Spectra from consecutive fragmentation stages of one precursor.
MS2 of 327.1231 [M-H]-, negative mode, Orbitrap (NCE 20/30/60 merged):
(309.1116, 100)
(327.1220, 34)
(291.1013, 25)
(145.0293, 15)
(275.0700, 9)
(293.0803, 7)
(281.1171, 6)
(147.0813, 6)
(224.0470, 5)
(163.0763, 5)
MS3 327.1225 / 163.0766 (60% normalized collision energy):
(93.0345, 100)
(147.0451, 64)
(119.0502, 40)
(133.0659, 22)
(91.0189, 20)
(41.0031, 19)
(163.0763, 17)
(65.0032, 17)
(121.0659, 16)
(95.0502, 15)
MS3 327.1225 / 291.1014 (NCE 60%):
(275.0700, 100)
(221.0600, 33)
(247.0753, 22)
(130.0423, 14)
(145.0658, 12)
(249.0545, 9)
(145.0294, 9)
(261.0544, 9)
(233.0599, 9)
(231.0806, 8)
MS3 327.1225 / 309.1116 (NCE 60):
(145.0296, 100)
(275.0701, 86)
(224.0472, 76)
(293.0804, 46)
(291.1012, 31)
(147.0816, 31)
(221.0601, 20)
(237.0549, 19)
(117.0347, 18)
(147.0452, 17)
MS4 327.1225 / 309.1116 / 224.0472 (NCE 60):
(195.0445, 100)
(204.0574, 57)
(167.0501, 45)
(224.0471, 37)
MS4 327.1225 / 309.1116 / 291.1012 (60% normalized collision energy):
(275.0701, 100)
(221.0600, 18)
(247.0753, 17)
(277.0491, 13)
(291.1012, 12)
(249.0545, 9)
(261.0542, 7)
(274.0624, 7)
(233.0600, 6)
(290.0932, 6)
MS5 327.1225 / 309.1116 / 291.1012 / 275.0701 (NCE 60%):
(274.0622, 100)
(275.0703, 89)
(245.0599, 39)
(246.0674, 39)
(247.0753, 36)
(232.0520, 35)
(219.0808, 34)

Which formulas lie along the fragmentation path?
C19H19O5-, minus C9H8O3 gives C10H11O2-
C19H19O5-, minus H4O2 gives C19H15O3-
C19H19O5-, minus H2O gives C19H17O4-, minus C5H9O gives C14H8O3-
C19H19O5-, minus H2O gives C19H17O4-, minus H2O gives C19H15O3-, minus CH4 gives C18H11O3-
1. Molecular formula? C19H20O5
2. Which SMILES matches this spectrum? CC1CC(=O)C2=C(CCC3(O)C2C(=O)c2cccc(O)c2C3O)C1
3. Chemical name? Panglimycin C
